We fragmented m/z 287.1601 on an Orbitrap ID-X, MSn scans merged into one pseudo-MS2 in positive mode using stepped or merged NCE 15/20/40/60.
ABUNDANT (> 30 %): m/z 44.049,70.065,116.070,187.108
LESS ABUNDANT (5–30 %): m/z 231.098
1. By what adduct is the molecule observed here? [M+H]+
2. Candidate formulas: C13H22N2O5 (-0.2 ppm), C9H18F4N6 (-0.3 ppm), C19H20F2 (-1.7 ppm), C14H26N2S2 (-3.2 ppm), C14H18N6O (-4.8 ppm); 10 CHNOPSFCl formulas within 5 ppm
3. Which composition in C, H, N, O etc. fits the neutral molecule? C13H22N2O5
4. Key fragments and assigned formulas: 231.098 C9H15N2O5+, 187.108 C8H15N2O3+, 116.070 C5H10NO2+, 70.065 C4H8N+, 44.049 C2H6N+
5. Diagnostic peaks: 70.065 = pyrrolinium (proline/pyrrolidine immonium)
6. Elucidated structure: CC(NC(=O)OC(C)(C)C)C(=O)N1CCCC1C(=O)O
7. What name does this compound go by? Boc-ala-pro-oh
